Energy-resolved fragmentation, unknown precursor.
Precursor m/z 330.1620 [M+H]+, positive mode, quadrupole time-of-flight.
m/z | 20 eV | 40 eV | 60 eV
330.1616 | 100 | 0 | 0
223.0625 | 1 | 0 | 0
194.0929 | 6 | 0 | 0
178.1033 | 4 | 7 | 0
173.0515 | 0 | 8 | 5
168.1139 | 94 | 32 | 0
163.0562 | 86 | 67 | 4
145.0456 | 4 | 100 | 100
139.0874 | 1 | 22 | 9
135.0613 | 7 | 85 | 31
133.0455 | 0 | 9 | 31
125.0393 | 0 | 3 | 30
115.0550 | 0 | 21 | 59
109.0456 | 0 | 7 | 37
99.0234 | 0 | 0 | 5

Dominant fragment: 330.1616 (C18H21FN3O2+) at low energy, 145.0456 (C10H6F+) at high energy.
Question: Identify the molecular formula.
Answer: C18H20FN3O2
Question: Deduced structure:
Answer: Cc1noc(C2CCCN(C(=O)C3CC3c3ccccc3F)C2)n1
